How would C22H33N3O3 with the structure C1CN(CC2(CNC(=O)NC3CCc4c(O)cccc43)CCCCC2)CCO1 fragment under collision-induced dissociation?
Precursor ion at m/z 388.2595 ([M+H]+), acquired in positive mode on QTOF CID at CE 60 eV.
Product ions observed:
large, over 30%	88.076 [C4H10NO+],100.076 [C5H10NO+],105.070 [C8H9+],133.065 [C9H9O+]
medium, 5 to 30%	67.054 [C5H7+],70.066 [C4H8N+],77.039 [C6H5+],79.054 [C6H7+],81.070 [C6H9+],103.054 [C8H7+],109.101 [C8H13+],126.129 [C8H16N+],196.170 [C12H22NO+],239.175 [C13H23N2O2+]
small, up to 5%	83.086 [C6H11+],95.086 [C7H11+],107.086 [C8H11+],115.055 [C9H7+],169.133 [C9H17N2O+]
CCS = 193.4
